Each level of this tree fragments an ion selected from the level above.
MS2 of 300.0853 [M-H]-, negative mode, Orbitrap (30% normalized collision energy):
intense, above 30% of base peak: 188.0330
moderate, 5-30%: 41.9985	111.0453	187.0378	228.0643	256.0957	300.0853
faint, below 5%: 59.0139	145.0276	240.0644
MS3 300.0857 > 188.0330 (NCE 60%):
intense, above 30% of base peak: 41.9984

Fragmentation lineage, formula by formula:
C14H13F3NO3- -(C6H8O2)-> C8H5F3NO-
Which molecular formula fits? C14H14F3NO3. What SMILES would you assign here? O=C(O)CC1(NC(=O)c2cccc(C(F)(F)F)c2)CCC1.
